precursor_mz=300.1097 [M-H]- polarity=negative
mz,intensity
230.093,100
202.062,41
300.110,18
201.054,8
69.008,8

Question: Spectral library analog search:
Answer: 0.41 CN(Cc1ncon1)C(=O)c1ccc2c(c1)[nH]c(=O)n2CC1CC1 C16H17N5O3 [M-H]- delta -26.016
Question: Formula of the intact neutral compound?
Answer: C14H15N5O3
Question: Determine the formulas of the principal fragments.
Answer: 230.093 C12H12N3O2-; 202.062 C10H8N3O2-; 69.008 C2HN2O-
Question: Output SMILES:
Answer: CCOc1nc2cc(C(=O)NC(C)c3ncon3)ccc2[nH]1
Question: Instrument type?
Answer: Bruker timsTOF Pro 2
Question: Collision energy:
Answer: 20 eV
Question: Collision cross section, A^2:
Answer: 189.3
